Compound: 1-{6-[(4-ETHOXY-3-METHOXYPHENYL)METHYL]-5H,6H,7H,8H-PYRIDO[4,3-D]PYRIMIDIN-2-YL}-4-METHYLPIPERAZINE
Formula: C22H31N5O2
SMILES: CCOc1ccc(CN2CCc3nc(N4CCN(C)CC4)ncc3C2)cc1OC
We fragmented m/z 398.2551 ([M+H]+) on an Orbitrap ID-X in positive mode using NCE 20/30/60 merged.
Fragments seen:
205.145(100);148.087(80);165.091(56);137.060(54);398.255(20);84.080(13)
122.036(4);85.076(3);121.076(3);174.103(2)
